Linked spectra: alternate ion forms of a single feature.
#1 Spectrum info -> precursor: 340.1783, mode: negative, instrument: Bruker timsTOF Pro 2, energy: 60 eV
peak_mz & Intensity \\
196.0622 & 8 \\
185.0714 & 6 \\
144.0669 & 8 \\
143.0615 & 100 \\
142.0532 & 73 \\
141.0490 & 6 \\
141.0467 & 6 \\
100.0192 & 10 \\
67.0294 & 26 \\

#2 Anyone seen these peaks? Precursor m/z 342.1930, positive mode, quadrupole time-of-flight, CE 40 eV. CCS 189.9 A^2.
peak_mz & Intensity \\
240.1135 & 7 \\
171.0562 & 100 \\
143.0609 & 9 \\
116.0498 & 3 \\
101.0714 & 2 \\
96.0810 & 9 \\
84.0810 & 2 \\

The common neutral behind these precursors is 341.1856 from 340.1783 as [M-H]-; 341.1857 from 342.1930 as [M+H]+.
Formula	C18H23N5O2
Fragments	from the [M+H]+ precursor, 240.1135 C14H14N3O+, 171.0562 C10H7N2O+, 143.0609 C9H7N2+, 96.0810 C6H10N+
Smiles	CNC(=O)CN1CCC(NC(=O)c2ccc(-n3cccn3)cc2)CC1
